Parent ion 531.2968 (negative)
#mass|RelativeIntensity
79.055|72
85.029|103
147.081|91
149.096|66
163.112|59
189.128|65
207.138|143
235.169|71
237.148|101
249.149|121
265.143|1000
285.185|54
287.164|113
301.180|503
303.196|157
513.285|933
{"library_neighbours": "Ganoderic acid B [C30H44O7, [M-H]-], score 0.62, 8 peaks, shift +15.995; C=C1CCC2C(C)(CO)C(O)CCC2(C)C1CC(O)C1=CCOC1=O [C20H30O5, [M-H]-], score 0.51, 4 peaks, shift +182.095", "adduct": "[M-H]-", "formula": "C30H44O8", "fragments": "513.285 C30H41O7-, 303.196 C19H27O3-, 301.180 C19H25O3-, 265.143 C15H21O4-, 207.138 C13H19O2-", "np_class": "Terpenoids / Triterpenoids / Lanostane, Tirucallane and Euphane triterpenoids", "groups": "carboxylic acid; ketone; alcohol; steroid-type tetracycle", "name": "Ganoderic Acid G", "smiles": "CC(CC(=O)CC(C)C1CC(=O)C2(C)C3=C(C(=O)C(O)C12C)C1(C)CCC(O)C(C)(C)C1CC3O)C(=O)O", "main_family": "Ganodermataceae", "instrument": "Orbitrap ID-X", "collision_energy": "stepped or merged NCE 15/20/60"}
